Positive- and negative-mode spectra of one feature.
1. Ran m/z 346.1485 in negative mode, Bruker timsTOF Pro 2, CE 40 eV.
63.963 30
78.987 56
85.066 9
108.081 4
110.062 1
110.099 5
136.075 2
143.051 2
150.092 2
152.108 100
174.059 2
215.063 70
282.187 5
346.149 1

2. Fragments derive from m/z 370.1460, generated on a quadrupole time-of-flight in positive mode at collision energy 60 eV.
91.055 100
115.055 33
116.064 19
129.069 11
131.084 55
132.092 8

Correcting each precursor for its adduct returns 347.1558 from 346.1485 as [M-H]-; 347.1568 from 370.1460 as [M+Na]+.
FORMULA: C19H25NO3S
FRAGMENTS: from the [M-H]- precursor, 215.063 C9H13NO3S-, 152.108 C9H14NO-, 110.099 C7H12N-, 78.987 CH3O2S-, 63.963 O2S-
SMILES: O=C(CS(=O)(=O)C1CCCc2ccccc21)NC(C1CC1)C1CC1
